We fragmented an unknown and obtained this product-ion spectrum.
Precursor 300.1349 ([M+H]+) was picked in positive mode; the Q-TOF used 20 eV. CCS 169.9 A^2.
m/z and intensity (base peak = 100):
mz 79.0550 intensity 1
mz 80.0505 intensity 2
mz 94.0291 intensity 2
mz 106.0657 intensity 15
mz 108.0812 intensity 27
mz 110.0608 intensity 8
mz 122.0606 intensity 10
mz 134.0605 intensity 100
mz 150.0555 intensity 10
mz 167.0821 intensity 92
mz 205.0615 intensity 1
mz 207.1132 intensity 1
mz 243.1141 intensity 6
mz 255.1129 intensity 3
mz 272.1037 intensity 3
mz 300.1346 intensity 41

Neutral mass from [M+H]+: 300.1349 - 1.0073 = 299.1276 Da.
10 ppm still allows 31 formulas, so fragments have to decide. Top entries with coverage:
C16H17N3O3 +2.1 ppm, 99%
C11H18ClN7O +5.0 ppm, 99%
C10H18N7O2P +5.6 ppm, 99%
C9H14FN9O2 +7.3 ppm, 98%
Tie-break: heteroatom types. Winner C16H17N3O3 (+2.1 ppm, RDBE 10); runner-up C11H18ClN7O needs more element kinds.
Explaining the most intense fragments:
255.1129 C15H15N2O2+, loss of formamide (or NH3 + CO) (CH3NO)
243.1141 C14H15N2O2+, loss of C2H3NO
167.0821 C8H11N2O2+, loss of C8H7NO
150.0555 C8H8NO2+, loss of C8H10N2O
134.0605 C8H8NO+, loss of C8H10N2O2
122.0606 C7H8NO+, loss of C9H10N2O2
110.0608 C6H8NO+, loss of C10H10N2O2
108.0812 C7H10N+, loss of C9H8N2O3
106.0657 C7H8N+, loss of C9H10N2O3
Product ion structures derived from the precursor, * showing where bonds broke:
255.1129 *COc1cccc(NC(=O)c2cc[nH]c2C2CC2)c1
243.1141 *Oc1cccc(NC(=O)c2cc[nH]c2C2CC2)c1
167.0821 *Nc1cccc(OCC(N)=O)c1
150.0555 *c1cccc(OCC(N)=O)c1
On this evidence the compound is N-[3-(carbamoylmethoxy)phenyl]-2-cyclopropyl-1H-pyrrole-3-carboxamide (C16H17N3O3), SMILES c1cc(C(=O)Nc2cccc(OCC(N)=O)c2)c(C2CC2)[nH]1.
